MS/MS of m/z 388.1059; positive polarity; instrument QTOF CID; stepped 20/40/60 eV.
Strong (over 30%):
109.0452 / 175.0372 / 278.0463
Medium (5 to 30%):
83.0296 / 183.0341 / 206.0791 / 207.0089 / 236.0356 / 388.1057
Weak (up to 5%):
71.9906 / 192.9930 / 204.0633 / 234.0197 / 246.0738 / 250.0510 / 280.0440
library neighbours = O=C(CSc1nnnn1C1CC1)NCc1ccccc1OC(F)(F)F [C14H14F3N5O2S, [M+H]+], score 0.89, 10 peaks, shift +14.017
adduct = [M+H]+
formula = C15H16F3N5O2S
fragments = 278.0463 C11H11F3NO2S+; 236.0356 C9H9F3NOS+; 175.0372 C8H6F3O+
groups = amide, thioether, benzene ring, trifluoromethyl
smiles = C1(n2nnnc2SCC(=O)N(C)Cc2ccccc2OC(F)(F)F)CC1
